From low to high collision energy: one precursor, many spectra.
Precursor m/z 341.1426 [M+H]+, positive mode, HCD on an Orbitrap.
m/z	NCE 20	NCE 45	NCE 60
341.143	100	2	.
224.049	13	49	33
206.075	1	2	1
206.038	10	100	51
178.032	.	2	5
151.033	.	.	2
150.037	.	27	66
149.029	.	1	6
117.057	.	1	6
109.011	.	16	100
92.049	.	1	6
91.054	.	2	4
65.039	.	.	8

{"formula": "C18H20N4OS", "smiles": "C(CCNC(=O)c1cc(-c2sc(C)nc2C)[nH]n1)c1ccccc1"}
